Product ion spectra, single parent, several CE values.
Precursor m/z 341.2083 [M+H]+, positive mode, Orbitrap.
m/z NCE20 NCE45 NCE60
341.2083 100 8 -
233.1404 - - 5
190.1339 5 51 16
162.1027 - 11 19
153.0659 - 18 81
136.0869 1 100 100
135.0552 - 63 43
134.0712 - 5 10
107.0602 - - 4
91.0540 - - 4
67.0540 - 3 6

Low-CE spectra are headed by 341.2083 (C18H25N6O+); high-CE spectra are headed by 136.0869 (C7H10N3+).
{"formula": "C18H24N6O", "smiles": "CCc1cc(N2CCC(NC(=O)c3cc4n(n3)CCC4)CC2)ncn1"}
